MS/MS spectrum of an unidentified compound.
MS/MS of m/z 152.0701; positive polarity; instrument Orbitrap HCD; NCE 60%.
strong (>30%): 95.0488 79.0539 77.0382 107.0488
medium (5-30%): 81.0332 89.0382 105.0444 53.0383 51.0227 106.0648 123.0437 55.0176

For [M+H-H2O]+ the neutral molecule weighs 152.0701 + 17.0033 = 169.0734.
Entry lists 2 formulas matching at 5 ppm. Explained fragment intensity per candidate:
C8H11NO3 -3.0 ppm, 95%
Since C8H11NO3 explains more fragment intensity than any rival, it was chosen (-3.0 ppm, RDBE 4).
Explained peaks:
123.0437 C7H7O2+, loss of CH3N
107.0488 C7H7O+, loss of CH3NO
106.0648 C7H8N+, loss of CH2O2
95.0488 C6H7O+, loss of C2H3NO
89.0382 C7H5+, loss of CH5NO2
81.0332 C5H5O+, loss of C3H5NO
79.0539 C6H7+, loss of C2H3NO2
77.0382 C6H5+, loss of C2H5NO2; phenyl
What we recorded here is norepinephrine, with formula C8H11NO3 and SMILES NCC(O)c1ccc(O)c(O)c1.
Pathway/superclass/class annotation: Alkaloids / Tyrosine alkaloids / Phenylethylamines
